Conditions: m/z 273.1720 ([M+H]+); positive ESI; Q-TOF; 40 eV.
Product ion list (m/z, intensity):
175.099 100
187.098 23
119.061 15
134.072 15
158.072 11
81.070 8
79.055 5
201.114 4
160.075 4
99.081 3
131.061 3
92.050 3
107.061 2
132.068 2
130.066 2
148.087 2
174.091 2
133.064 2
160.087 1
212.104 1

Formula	C15H20N4O
Rdbe	8
Groups	aniline nitrogen; benzene ring
Smiles	CC1COCCC1Nc1cccc(-c2ncn(C)n2)c1
